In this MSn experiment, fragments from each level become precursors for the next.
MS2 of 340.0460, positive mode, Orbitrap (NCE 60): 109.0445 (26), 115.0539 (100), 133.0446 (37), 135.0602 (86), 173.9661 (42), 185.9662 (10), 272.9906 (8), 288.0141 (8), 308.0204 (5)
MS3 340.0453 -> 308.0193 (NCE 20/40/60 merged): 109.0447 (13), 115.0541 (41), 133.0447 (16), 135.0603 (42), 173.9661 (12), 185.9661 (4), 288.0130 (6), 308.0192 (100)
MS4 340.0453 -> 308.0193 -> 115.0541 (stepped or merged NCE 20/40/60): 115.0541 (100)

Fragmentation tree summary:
C14H16BrFN3O+ -(CH4O)-> C13H12BrFN3+ -(C4H5BrFN3)-> C9H7+
adduct	[M+H]+
formula	C14H15BrFN3O
smiles	COC(C)(CNc1ncc(Br)cn1)c1ccccc1F
